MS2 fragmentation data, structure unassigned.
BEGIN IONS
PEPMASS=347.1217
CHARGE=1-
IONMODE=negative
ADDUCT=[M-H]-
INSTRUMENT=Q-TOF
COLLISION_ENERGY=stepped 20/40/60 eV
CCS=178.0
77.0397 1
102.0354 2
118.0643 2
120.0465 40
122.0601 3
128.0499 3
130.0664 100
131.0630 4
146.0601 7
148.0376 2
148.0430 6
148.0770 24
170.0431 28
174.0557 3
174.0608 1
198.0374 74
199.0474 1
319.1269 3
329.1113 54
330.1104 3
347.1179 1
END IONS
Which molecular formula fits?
C18H18F2N2O3
Notes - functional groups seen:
alcohol; urea; benzene ring
What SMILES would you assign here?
C1(O)Cc2ccccc2C1NC(=O)NCc1cccc(OC(F)F)c1
